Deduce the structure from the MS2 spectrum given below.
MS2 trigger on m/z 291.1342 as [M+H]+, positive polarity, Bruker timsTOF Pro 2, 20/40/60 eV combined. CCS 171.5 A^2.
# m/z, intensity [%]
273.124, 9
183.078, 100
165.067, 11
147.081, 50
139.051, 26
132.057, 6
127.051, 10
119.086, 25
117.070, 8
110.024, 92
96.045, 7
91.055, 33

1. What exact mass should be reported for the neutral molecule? 290.1267
2. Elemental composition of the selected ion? C15H19N2O4+
3. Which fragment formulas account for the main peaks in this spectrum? 183.078 C8H11N2O3+, 147.081 C10H11O+, 139.051 C6H7N2O2+, 110.024 C5H4NO2+, 91.055 C7H7+
4. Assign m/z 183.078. C8H11N2O3+
5. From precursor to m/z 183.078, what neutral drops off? C7H8O
6. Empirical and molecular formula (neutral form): C15H18N2O4
7. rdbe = 8
8. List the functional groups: amide, alcohol, benzene ring
9. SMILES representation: C(=O)(NCC(O)COc1cccc(C)c1)c1cc(C)on1
10. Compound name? N-[2-hydroxy-3-(3-methylphenoxy)propyl]-5-methyl-1,2-oxazole-3-carboxamide
